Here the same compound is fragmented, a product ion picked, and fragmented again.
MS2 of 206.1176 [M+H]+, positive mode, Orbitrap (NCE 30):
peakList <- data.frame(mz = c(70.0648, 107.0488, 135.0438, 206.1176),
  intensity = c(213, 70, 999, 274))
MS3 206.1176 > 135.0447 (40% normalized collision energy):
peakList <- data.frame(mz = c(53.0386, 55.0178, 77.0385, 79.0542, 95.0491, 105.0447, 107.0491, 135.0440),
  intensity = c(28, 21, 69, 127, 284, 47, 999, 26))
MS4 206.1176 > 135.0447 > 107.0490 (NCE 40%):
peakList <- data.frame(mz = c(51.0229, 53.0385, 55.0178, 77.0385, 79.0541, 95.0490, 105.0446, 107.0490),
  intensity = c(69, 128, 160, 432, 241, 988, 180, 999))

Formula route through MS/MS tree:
C12H16NO2+ -(C4H9N)-> C8H7O2+ -(CO)-> C7H7O+
Formula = C12H15NO2
Smiles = O=C(O)c1ccc(CN2CCCC2)cc1
